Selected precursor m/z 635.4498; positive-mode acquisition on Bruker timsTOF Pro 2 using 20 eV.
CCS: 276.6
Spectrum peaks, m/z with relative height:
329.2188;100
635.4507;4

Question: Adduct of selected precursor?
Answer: [2M+Na]+
Question: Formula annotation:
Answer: C18H30N2O2
